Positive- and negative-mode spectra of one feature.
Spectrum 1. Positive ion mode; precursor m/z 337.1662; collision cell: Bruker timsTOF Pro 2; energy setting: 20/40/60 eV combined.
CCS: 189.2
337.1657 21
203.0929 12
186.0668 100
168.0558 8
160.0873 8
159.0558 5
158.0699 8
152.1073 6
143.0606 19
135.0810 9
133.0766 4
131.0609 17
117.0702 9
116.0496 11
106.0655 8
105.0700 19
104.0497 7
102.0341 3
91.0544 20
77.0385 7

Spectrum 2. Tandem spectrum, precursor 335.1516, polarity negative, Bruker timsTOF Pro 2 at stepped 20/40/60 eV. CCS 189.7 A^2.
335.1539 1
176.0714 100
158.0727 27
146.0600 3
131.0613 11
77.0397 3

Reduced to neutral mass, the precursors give 336.1589 from 337.1662 as [M+H]+, 336.1589 from 335.1516 as [M-H]-.
Q: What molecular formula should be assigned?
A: C19H20N4O2
Q: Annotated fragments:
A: from the [M-H]- precursor, 176.0714 C10H10NO2-, 158.0727 C9H8N3-, 131.0613 C8H7N2-, 77.0397 C6H5-
Q: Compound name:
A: 1-[(1R)-3-hydroxy-1-phenylpropyl]-3-(1-phenyl-1H-pyrazol-4-yl)urea
Q: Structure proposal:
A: O=C(Nc1cnn(-c2ccccc2)c1)NC(CCO)c1ccccc1
